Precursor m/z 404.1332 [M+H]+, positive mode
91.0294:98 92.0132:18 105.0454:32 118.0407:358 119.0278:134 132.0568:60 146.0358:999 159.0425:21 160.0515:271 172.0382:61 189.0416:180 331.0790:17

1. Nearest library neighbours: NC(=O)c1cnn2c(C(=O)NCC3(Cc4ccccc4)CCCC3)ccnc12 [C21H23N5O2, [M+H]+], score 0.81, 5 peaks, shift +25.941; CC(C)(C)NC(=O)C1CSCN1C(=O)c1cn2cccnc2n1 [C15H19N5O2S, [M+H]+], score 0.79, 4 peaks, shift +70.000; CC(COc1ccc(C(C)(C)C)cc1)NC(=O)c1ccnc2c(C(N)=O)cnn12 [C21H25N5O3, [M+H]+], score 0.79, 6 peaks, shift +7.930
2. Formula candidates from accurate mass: C19H16F3N5O2 (+0.8 ppm), C15H18N9O3P (-2.7 ppm), C13H27ClFN5O2S2 (-4.8 ppm), C14H23ClN7O3P (-7.3 ppm), C17H24F2N3O2PS (-8.8 ppm); 146 CHNOPSFCl formulas within 10 ppm
3. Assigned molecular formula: C19H16F3N5O2
4. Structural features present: amide, benzene ring, pyrazole, pyrimidine, trifluoromethyl
5. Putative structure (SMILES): NC(=O)c1cnn2c(C(=O)NC3(c4cccc(C(F)(F)F)c4)CCC3)ccnc12
6. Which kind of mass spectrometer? Bruker timsTOF Pro 2
7. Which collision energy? 60 eV
8. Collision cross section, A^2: 196.9
